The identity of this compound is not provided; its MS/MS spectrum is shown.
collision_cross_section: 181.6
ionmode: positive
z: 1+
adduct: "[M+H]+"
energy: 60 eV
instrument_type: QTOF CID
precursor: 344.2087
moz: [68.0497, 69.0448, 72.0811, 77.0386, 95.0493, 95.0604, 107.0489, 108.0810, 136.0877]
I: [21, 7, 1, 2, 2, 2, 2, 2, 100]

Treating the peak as [M+H]+ leaves a neutral of 344.2087 - 1.0073 = 343.2014 Da.
Formula: C18H25N5O2, +1.7 ppm, RDBE 9 (one of 29 candidates at 10 ppm).
Fragment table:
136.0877 C7H10N3+, loss of C11H16N2O2
69.0448 C3H5N2+, loss of C15H21N3O2
68.0497 C4H6N+, loss of C14H20N4O2
Bond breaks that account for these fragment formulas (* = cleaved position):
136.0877 *C1CCCn2nc(C)nc21
68.0497 *NC(C)C(*)C
Taken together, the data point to Cc1nc2n(n1)CCCC2NC(=O)NC(C)C(C)Oc1ccccc1 (C18H25N5O2).
Any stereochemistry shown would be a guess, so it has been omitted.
